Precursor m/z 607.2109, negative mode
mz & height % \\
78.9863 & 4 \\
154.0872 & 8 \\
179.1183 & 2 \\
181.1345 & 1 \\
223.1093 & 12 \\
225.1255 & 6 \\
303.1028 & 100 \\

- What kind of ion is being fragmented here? [2M-H]-
- What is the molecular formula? C12H20N2O5S
- Which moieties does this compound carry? carboxylic acid, amide, sulfonamide, pyrrolidine
- SMILES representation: CN(CC(=O)N1CC2CCCC2(C(=O)O)C1)S(C)(=O)=O
- State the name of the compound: (3aS,6aR)-2-[2-(N-methylmethanesulfonamido)acetyl]-octahydrocyclopenta[c]pyrrole-3a-carboxylic acid
- MS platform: Bruker timsTOF Pro 2
- Energy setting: stepped 20/40/60 eV
- Collision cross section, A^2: 239.7
